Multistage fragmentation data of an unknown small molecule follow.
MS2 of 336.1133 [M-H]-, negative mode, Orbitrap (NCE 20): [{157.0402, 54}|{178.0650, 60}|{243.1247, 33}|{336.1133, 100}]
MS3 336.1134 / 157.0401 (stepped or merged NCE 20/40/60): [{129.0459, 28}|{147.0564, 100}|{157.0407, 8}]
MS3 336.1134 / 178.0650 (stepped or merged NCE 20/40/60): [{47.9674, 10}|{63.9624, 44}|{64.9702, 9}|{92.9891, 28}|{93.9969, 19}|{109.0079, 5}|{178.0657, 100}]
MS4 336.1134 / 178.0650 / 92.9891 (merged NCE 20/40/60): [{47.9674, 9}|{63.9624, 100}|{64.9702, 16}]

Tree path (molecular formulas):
C14H18N5O3S-, minus C9H6N2O gives C5H12N3O2S-, minus C4H9N2 gives CH3NO2S-
{"formula": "C14H19N5O3S", "smiles": "CNS(=O)(=O)N1CCN(C(=O)Cc2c[nH]c3ncccc23)CC1"}
